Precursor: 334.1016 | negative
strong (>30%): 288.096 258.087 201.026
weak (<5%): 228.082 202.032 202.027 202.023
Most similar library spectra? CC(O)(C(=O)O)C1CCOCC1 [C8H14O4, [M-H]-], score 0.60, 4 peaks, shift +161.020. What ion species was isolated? [M+HCOO]-. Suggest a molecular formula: C12H14F3N3O2. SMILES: O=C(NCc1cccc(C(F)(F)F)n1)NC1CC1CO. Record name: 3-[(1R,2R)-2-(hydroxymethyl)cyclopropyl]-1-{[6-(trifluoromethyl)pyridin-2-yl]methyl}urea. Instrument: Bruker timsTOF Pro 2. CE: 20 eV. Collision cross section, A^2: 175.8.
